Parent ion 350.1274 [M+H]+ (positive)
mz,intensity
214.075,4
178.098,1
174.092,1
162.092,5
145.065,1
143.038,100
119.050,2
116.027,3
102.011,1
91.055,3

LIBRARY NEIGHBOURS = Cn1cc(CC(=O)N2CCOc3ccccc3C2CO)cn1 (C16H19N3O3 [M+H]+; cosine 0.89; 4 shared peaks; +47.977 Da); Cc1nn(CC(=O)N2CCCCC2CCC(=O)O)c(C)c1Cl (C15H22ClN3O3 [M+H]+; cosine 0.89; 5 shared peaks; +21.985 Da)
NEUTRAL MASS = 349.1193
FORMULA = C17H20ClN3O3
FRAGMENTS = 214.075 C9H13ClN3O+, 162.092 C10H12NO+, 143.038 C6H8ClN2+
RDBE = 9
SMILES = Cc1nn(CC(=O)N2CCOc3ccccc3C2CO)c(C)c1Cl
INSTRUMENT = Bruker timsTOF Pro 2
COLLISION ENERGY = 40 eV
CCS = 182.3
